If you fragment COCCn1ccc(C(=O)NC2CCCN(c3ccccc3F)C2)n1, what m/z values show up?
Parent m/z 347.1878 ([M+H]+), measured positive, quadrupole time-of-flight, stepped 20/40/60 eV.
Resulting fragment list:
mz=178.1039 intensity=100; mz=347.1885 intensity=66; mz=122.0410 intensity=16; mz=150.0724 intensity=12; mz=136.0566 intensity=7; mz=124.0569 intensity=6; mz=153.0670 intensity=6; mz=95.0287 intensity=4
